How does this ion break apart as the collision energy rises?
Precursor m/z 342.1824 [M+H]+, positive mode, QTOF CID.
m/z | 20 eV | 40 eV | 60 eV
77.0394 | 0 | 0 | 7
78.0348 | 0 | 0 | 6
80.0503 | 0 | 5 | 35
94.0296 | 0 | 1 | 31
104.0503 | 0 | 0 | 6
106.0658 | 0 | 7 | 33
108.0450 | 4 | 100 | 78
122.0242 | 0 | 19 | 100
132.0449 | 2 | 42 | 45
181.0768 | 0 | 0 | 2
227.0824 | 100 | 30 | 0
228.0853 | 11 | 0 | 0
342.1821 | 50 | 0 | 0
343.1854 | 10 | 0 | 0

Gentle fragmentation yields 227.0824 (C13H11N2O2+) as the main ion, while stronger fragmentation makes 122.0242 (C6H4NO2+) the main ion.
1. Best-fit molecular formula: C19H23N3O3
2. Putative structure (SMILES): CC1CN(Cc2ccccc2NC(=O)c2cccnc2O)CC(C)O1
